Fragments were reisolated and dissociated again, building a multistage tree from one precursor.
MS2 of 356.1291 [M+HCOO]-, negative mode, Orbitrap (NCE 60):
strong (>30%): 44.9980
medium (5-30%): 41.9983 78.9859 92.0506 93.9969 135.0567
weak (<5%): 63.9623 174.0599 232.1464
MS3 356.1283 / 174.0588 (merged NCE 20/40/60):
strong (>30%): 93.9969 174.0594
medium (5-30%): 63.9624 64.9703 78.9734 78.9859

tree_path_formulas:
C15H22N3O5S-, minus C8H10N2O3 gives C7H12NO2S-
Q: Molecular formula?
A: C14H21N3O3S
Q: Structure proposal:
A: Cc1ncccc1C(=O)NCC1CCN(S(C)(=O)=O)CC1
